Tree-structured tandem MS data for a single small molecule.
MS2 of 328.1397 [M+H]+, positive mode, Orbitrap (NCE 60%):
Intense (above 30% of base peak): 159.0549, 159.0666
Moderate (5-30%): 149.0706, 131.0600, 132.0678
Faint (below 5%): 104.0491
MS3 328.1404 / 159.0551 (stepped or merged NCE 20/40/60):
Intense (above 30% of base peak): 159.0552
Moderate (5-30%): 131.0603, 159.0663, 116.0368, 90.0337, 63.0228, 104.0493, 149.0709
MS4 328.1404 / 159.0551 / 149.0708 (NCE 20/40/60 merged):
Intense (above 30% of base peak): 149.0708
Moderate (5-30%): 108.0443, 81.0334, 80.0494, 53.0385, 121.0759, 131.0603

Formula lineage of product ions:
C16H18N5O3+, minus C7H11N3O2 gives C9H7N2O+
Elemental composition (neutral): C16H17N5O3. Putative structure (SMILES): CN1C(=O)NC2(CCN(C(=O)c3ccc4c(c3)ncn4C)C2)C1=O.
